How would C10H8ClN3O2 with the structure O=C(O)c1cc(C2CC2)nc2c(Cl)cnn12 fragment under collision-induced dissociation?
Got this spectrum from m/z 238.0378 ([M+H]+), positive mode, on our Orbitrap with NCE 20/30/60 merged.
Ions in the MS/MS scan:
(65.0383, 229);(84.9838, 25);(100.0178, 122);(118.0284, 42);(150.0104, 23);(156.0554, 33) [C9H6N3+]
(157.0633, 30) [C9H7N3+];(164.0009, 559) [C7H3ClN3+];(177.0088, 57) [C8H4ClN3+];(210.0428, 978) [C9H9ClN3O+];(238.0374, 999) [C10H9ClN3O2+]
